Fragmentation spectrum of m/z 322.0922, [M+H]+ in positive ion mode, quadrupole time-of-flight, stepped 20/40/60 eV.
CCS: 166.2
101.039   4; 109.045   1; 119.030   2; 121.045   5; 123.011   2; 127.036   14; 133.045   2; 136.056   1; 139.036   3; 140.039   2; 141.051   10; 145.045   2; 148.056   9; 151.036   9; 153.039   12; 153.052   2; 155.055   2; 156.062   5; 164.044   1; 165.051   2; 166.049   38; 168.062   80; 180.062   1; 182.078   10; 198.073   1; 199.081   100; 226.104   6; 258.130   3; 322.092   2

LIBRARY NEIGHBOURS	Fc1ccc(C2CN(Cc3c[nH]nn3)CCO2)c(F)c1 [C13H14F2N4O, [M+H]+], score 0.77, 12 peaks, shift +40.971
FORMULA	C13H17F2NO4S
PRECURSOR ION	C13H18F2NO4S+
FRAGMENTS	182.078 C10H10F2N+, 168.062 C9H8F2N+, 156.062 C8H8F2N+, 151.036 C9H5F2+, 148.056 C9H7FN+, 141.051 C8H7F2+, 127.036 C7H5F2+, 121.045 C8H6F+
SMILES	S(=O)(=O)(CCOC)N1CCOC(c2ccc(F)cc2F)C1
NAME	2-(2,4-difluorophenyl)-4-(2-methoxyethanesulfonyl)morpholine
